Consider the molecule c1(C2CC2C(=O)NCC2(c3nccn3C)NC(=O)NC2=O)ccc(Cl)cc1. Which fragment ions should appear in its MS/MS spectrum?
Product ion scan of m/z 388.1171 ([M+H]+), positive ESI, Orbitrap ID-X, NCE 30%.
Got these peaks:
83.0604 2 C4H7N2+
110.0714 4 C5H8N3+
138.0663 4 C6H8N3O+
143.0493 3 C10H7O+
144.0571 19
179.0261 22 C10H8ClO+
181.0722 100 C7H9N4O2+
193.0724 3 C8H9N4O2+
210.0990 16 C8H12N5O2+
388.1172 4 C18H19ClN5O3+
